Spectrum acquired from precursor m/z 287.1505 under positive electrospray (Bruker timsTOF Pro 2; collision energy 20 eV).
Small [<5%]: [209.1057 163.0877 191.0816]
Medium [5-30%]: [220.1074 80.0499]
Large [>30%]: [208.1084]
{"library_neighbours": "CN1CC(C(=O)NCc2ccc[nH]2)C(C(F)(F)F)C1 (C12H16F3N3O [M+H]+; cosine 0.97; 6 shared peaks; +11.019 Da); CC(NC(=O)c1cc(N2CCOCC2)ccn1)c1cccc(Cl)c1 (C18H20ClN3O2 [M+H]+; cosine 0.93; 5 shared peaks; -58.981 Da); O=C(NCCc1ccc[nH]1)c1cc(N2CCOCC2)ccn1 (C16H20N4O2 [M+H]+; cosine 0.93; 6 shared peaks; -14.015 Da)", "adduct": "[M+H]+", "formula": "C15H18N4O2", "smiles": "O=C(NCc1ccc[nH]1)c1cc(N2CCOCC2)ccn1"}
